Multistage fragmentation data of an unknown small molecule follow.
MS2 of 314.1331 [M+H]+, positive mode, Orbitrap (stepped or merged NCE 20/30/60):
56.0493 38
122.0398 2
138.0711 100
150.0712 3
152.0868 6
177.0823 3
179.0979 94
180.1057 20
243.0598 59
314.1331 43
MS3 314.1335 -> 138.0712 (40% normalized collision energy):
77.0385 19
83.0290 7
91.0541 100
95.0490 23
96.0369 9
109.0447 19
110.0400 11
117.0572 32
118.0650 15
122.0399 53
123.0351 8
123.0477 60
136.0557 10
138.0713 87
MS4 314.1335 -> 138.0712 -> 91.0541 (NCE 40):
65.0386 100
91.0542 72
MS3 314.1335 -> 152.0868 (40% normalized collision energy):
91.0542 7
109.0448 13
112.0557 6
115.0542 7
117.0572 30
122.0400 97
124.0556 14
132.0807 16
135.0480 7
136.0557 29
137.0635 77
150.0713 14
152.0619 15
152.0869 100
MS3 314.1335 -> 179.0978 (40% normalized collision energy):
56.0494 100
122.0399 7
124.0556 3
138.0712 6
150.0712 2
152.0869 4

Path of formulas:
C14H21FN3O2S+ -(C6H12N2O2S)-> C8H9FN+ -(CH2FN)-> C7H7+
C14H21FN3O2S+ -(C5H10N2O2S)-> C9H11FN+
C14H21FN3O2S+ -(C4H9NO2S)-> C10H12FN2+
Question: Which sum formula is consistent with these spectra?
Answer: C14H20FN3O2S
Question: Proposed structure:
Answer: O=S(=O)(N1CCCC1)N1CCN(c2ccccc2F)CC1
